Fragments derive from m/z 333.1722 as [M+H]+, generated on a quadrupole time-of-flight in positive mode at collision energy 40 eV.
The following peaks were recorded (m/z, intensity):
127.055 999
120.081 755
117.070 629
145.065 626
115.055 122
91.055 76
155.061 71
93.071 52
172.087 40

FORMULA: C20H20N4O
NAME: 2-phenyl-N-({2-[(1H-1,2,4-triazol-1-yl)methyl]phenyl}methyl)cyclopropane-1-carboxamide
SMILES: O=C(NCc1ccccc1Cn1cncn1)C1CC1c1ccccc1
